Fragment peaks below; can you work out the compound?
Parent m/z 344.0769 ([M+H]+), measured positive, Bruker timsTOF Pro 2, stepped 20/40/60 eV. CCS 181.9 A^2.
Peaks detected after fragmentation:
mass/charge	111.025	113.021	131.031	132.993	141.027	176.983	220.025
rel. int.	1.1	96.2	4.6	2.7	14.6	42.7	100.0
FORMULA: C15H15F2NO4S
SMILES: COc1ccccc1OCCNS(=O)(=O)c1cc(F)cc(F)c1
